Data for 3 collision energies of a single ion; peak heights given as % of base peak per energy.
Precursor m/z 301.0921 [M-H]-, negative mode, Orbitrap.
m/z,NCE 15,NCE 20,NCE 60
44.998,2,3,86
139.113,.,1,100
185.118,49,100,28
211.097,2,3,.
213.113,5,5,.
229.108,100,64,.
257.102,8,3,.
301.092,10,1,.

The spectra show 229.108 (C11H17O5-) as the strongest signal at low energy, with 139.113 (C9H15O-) taking its place at high energy.
formula	C13H18O8
class	Carboxylic acids and derivatives / Tetracarboxylic acids and derivatives
smiles	C(=O)(OCCCCCCC(C(=C)C(=O)O)C(=O)O)C(=O)O
